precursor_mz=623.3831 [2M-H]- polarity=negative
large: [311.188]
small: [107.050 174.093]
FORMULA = C18H24N4O
FRAGMENTS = 311.188 C18H23N4O-
SMILES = Cn1c(CN(Cc2cccc(O)c2)CC2CC2)nnc1C1CC1
NAME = 3-({[(5-cyclopropyl-4-methyl-4H-1,2,4-triazol-3-yl)methyl](cyclopropylmethyl)amino}methyl)phenol
INSTRUMENT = Bruker timsTOF Pro 2
COLLISION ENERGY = 20/40/60 eV combined
CCS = 246.0
